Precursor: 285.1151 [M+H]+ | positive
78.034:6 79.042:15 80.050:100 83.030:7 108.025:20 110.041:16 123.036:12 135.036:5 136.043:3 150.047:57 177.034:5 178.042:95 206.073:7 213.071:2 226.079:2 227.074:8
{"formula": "C15H13FN4O", "smiles": "CCn1c(NC(=O)c2ccncc2)nc2cc(F)ccc21", "instrument": "Bruker timsTOF Pro 2", "collision_energy": "60 eV", "ccs": "169.1"}
